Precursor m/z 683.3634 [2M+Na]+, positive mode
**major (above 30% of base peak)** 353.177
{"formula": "C15H24F2N4O2", "instrument": "Bruker timsTOF Pro 2", "collision_energy": "20 eV", "ccs": "260.8"}
